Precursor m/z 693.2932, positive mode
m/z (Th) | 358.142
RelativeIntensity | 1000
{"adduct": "[2M+Na]+", "neutral_mass": "335.1521", "formula": "C21H21NO3", "fragments": "358.142 C21H21NNaO3+", "instrument": "Bruker timsTOF Pro 2", "collision_energy": "40 eV", "ccs": "274.9"}
